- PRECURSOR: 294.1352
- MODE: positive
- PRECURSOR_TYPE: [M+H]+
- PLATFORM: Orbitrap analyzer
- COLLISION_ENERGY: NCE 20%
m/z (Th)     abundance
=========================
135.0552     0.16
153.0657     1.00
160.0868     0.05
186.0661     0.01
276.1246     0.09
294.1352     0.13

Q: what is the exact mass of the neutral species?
293.1277
Give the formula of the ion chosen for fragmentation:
C16H16N5O+
Fragment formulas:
276.1246 C16H14N5+; 160.0868 C9H10N3+; 135.0552 C7H7N2O+
Give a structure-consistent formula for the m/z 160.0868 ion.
C9H10N3+
Characteristic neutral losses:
H2O (water) to 276.1246
What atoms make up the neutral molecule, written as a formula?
C16H15N5O
Double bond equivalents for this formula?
12
Annotated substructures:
amide, benzene ring, pyrazole
Structure, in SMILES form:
O=C(Nc1cccc(-c2ccn[nH]2)c1)c1n[nH]c2c1CCC2
